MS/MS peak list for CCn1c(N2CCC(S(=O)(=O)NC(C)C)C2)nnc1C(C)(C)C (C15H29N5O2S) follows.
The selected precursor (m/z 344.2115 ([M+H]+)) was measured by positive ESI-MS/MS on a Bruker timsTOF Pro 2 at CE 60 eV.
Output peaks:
SHORT	95.036, 110.072, 125.083 [C5H9N4+], 165.114 [C8H13N4+], 207.161 [C11H19N4+], 221.177 [C12H21N4+]
MEDIUM	96.056 [C4H6N3+], 97.052, 137.083 [C6H9N4+], 138.091, 151.099 [C7H11N4+], 163.099 [C8H11N4+], 177.115 [C9H13N4+], 178.122, 191.130 [C10H15N4+], 193.146 [C10H17N4+]
TALL	153.114 [C7H13N4+], 181.146 [C9H17N4+]
